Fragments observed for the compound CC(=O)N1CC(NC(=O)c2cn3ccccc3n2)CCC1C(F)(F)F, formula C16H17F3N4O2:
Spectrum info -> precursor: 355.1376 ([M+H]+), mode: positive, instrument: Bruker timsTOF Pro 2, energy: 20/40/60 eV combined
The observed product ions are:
# TALL, 30-100%
145.041, 152.069 [C6H9F3N+], 313.128 [C14H16F3N4O+], 355.139 [C16H18F3N4O2+]
# MEDIUM, 5-30%
90.035, 117.046, 144.057, 162.067
# SHORT, 0-5%
132.063 [C6H8F2N+], 163.059, 194.080 [C8H11F3NO+]
Collision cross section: 173.4
